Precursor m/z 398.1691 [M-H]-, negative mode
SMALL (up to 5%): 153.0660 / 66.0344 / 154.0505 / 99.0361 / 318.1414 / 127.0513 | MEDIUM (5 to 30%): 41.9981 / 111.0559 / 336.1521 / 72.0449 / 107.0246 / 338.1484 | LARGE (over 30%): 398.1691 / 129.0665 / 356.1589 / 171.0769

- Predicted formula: C19H24F3N3O3
- What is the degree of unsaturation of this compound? 8
- Substructure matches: amide; alcohol; tertiary amine; benzene ring; pyrrolidine; trifluoromethyl
- Structure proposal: CC(=O)N1CC(O)CC1C(=O)NC1CN(CC(F)(F)F)CC1c1ccccc1
- Which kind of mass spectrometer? Orbitrap ID-X
- Energy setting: stepped or merged NCE 20/30/60
